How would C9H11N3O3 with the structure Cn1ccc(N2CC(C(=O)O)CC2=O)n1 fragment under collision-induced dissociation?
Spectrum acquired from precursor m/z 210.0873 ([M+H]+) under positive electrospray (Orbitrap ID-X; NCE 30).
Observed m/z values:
+++ (>30%):
110.0713 [C5H8N3+]
++ (5-30%):
210.0876 [C9H12N3O3+] 164.0820 [C8H10N3O+] 192.0769 [C9H10N3O2+] 136.0871 [C7H10N3+]
